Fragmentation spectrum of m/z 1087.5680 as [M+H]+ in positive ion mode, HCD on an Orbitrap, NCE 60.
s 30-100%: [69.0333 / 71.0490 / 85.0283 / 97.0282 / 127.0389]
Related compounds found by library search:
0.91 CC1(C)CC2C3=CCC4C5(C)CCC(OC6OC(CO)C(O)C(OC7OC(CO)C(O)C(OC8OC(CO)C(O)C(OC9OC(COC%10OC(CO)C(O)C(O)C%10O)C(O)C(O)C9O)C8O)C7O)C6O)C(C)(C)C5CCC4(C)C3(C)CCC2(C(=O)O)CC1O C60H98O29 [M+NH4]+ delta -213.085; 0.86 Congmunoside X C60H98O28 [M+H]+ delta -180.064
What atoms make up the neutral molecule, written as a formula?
C54H86O22
Parent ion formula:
C54H87O22+
Identify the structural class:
Terpene glycosides
Top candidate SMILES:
CC(=O)OC1C(O)COC(OC2C(C)OC(OC3C(OC4C(OC5CCC6(C)C(CCC7(C)C6CC=C6C8CC(C)(C)CCC8(C(=O)O)CCC67C)C5(C)CO)OC(CO)C(O)C4O)OCC(O)C3O)C(O)C2O)C1O
